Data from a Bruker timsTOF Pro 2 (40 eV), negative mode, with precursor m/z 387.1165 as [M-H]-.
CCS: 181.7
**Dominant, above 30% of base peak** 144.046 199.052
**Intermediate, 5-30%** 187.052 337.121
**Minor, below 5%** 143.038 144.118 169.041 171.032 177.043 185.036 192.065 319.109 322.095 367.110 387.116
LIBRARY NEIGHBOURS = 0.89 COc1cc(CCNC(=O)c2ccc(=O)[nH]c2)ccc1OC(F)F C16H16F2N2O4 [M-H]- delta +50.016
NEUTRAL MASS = 388.1235
CANDIDATE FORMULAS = C20H18F2N2O4 (+0.8 ppm), C15H28Cl2FN2O2P (-3.0 ppm), C18H26ClO5P (+8.1 ppm); 147 CHNOPSFCl formulas within 10 ppm
FORMULA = C20H18F2N2O4
FRAGMENTS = 337.121 C19H17N2O4-, 322.095 C18H14N2O4-, 199.052 C11H7N2O2-, 187.052 C10H7N2O2-, 144.046 C9H6NO-
SMILES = N(CCc1ccc(OC)c(OC(F)F)c1)C(=O)c1c[nH]c(=O)c2ccccc12
